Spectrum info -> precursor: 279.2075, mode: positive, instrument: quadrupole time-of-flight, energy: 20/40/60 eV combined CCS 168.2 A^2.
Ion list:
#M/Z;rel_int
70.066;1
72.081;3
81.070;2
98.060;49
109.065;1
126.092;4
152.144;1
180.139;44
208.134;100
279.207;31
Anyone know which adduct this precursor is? [M+H]+
Anyone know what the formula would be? C16H26N2O2
Functional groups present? amide; pyrrolidine
Resolved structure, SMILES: O=C(C1CCC(C(=O)N2CCCC2)CC1)N1CCCC1
Compound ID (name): 1-[4-(pyrrolidine-1-carbonyl)cyclohexanecarbonyl]pyrrolidine
